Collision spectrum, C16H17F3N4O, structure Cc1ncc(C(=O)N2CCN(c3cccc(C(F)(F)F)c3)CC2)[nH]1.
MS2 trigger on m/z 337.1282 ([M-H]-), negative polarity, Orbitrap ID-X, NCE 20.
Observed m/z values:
strong (>30%): 337.128
medium (5-30%): 268.070
weak (<5%): 150.067 160.038
